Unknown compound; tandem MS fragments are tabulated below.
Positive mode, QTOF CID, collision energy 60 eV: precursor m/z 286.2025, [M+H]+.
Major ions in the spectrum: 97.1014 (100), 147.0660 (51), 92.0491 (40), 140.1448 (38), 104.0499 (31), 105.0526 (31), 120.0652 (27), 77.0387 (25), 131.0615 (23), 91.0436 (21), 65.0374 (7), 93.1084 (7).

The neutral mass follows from [M+H]+ as 286.2025 - 1.0073 = 285.1952 Da.
Considering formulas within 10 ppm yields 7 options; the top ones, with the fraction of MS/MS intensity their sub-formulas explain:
C16H23N5 -0.4 ppm, 77%
C15H27NO4 +4.3 ppm, 54%
C13H24FN5O -4.4 ppm, 63%
C15H28ClN3 -6.8 ppm, 35%
C16H28FNS +9.0 ppm, 63%
Formula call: C16H23N5 | -0.4 ppm | RDBE 8
Fragment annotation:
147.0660 C7H7N4+, loss of C9H17N
140.1448 C9H18N+, loss of C7H6N4
97.1014 C7H13+, loss of C9H11N5
77.0387 C6H5+, loss of C10H19N5; phenyl
65.0374 C5H5+, loss of C11H19N5
Assign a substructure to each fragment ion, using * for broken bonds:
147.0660 *c1nnnn1-c1ccccc1
140.1448 *CN(C)C1CCCCCC1
97.1014 *C1CCCCCC1
77.0387 *c1ccccc1
Our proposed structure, CN(Cc1nnnn1-c1ccccc1)C1CCCCCC1, matches the formula C16H23N5.
